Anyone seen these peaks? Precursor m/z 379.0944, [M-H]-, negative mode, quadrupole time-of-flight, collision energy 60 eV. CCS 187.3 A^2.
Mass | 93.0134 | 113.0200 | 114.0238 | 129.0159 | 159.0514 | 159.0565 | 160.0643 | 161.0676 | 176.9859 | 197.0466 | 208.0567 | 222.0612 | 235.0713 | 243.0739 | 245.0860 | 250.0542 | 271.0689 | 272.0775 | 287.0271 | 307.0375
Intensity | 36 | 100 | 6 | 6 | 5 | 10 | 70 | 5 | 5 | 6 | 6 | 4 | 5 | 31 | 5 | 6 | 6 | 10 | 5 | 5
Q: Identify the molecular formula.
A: C18H18F2N2O3S
Q: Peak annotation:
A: 160.0643 C9H8N2O-, 159.0565 C9H7N2O-, 113.0200 C6H3F2-
Q: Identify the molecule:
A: 2,5-difluoro-N-(2-oxo-1-propyl-1,2,3,4-tetrahydroquinolin-6-yl)benzene-1-sulfonamide
Q: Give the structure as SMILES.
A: CCCN1C(=O)CCc2cc(NS(=O)(=O)c3cc(F)ccc3F)ccc21
